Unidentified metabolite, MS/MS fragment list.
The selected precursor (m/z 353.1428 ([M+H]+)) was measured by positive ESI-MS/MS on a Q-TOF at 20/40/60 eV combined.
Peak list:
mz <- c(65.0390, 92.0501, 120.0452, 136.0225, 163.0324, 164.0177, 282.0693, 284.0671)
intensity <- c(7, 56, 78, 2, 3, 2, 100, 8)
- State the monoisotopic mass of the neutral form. 352.1358
- formula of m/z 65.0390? C5H5+
- Which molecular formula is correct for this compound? C19H20N4OS
- SMILES: Cc1cnccc1C(=O)Nc1nc2ccc(CN(C)C3CC3)cc2s1
